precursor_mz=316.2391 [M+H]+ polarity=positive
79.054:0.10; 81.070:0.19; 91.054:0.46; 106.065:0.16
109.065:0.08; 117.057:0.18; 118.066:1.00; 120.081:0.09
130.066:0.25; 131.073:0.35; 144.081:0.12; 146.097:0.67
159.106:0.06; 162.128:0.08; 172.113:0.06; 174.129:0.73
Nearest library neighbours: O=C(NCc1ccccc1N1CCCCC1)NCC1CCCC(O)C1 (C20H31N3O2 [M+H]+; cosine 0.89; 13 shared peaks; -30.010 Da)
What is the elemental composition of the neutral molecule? C19H29N3O
Precursor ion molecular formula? C19H30N3O+
Diagnostic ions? 91.054 = benzyl/tropylium
SMILES: NC1CCCC(C(=O)NCc2ccccc2N2CCCCC2)C1
Identified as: rac-(1R,3R)-3-amino-N-{[2-(piperidin-1-yl)phenyl]methyl}cyclohexane-1-carboxamide
MS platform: Bruker timsTOF Pro 2
Which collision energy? 60 eV
CCS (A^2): 179.6
